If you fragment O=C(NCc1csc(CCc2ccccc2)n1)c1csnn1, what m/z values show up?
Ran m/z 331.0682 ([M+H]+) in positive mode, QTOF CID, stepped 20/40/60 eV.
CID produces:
{70.996, 5} {84.975, 5} {91.055, 13} [C7H7+] {126.025, 5} [C5H6N2S+] {128.984, 6} {132.081, 5} {136.022, 9} {161.043, 5} {168.082, 14} {179.029, 8} {200.053, 5} [C12H10NS+] {202.069, 91} [C12H12NS+] {217.080, 15} [C12H13N2S+] {260.057, 6} {303.062, 100} {331.069, 38} [C15H15N4OS2+]
